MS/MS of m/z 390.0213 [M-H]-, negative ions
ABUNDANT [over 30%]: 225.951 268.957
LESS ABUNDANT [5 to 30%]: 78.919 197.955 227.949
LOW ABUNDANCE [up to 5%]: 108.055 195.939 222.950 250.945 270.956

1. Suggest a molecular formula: C15H14BrN5O3
2. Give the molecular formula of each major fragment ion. 268.957 C9H6BrN2O3-, 225.951 C8H5BrNO2-, 197.955 C7H5BrNO-, 78.919 Br-
3. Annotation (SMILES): O=C1COc2cc(Br)cc(C(=O)NCc3nc(C4CC4)n[nH]3)c2N1
4. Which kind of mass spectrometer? Bruker timsTOF Pro 2
5. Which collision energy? 40 eV
6. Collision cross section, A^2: 184.2
